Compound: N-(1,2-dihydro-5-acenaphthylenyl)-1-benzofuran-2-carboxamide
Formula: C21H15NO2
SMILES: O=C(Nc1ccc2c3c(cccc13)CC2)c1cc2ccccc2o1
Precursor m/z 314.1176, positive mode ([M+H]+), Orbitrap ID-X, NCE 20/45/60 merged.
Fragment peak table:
big peaks, 30-100%: 145.0282 [C9H5O2+], 168.0807 [C12H10N+], 314.1172 [C21H16NO2+]
mid-size peaks, 5-30%: 89.0382 [C7H5+], 119.0489 [C8H7O+], 141.0697 [C11H9+], 171.0804, 271.1117
